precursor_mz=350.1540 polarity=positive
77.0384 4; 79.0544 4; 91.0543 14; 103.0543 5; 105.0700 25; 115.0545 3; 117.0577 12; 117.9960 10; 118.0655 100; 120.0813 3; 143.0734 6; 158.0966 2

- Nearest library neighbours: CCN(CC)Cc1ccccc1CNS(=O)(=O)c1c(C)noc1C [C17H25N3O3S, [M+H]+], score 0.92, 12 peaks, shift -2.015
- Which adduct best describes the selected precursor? [M+H]+
- Possible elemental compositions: C13H26ClF2NO5 (-0.1 ppm), C17H23N3O3S (+2.0 ppm), C15H25F2N3S2 (+2.7 ppm), C13H22F2N5O2P (-3.4 ppm); 61 CHNOPSFCl formulas within 10 ppm
- What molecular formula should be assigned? C17H23N3O3S
- Identify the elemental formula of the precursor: C17H24N3O3S+
- Give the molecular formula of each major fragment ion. 118.0655 C8H8N+; 117.9960 C3H4NO2S+; 117.0577 C8H7N+; 105.0700 C8H9+; 91.0543 C7H7+
- Can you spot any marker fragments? 91.0543 = benzyl/tropylium; 77.0384 = phenyl
- Output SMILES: c1(CNS(=O)(=O)c2c(C)noc2C)ccccc1CN1CCCC1
- Which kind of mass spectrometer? Bruker timsTOF Pro 2
- CE: 60 eV
- CCS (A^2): 176.7
